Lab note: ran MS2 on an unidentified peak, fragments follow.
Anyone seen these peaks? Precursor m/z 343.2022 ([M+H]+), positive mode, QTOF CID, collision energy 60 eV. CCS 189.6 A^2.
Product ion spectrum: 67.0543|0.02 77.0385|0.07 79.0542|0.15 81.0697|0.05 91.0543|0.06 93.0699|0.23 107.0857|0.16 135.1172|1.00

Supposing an [M+H]+ ion, M works out to 343.2022 - 1.0073 = 342.1949 Da.
Formula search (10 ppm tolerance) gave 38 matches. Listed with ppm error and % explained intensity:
C20H26N2O3 +1.7 ppm, 100%
C18H31O4P -3.1 ppm, 100%
C20H26F4 -6.3 ppm, 100%
No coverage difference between C20H26N2O3 and C20H26F4 was observed; formula = C20H26N2O3 (+1.7 ppm, RDBE 9).
So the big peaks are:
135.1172 C10H15+, loss of C10H12N2O3
107.0857 C8H11+, loss of C12H16N2O3
93.0699 C7H9+, loss of C13H18N2O3
91.0543 C7H7+, loss of C13H20N2O3
81.0697 C6H9+, loss of C14H18N2O3
79.0542 C6H7+, loss of C14H20N2O3
77.0385 C6H5+, loss of C14H22N2O3; phenyl
Correct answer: Cc1cc(OCC(N)=O)ccc1NC(=O)C12CC3CC(CC(C3)C1)C2 with formula C20H26N2O3
